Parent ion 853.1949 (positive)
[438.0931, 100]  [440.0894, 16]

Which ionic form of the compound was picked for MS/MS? [2M+Na]+. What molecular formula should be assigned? C20H21N3O3S2. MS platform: Bruker timsTOF Pro 2. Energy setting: 40 eV. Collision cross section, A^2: 268.8.
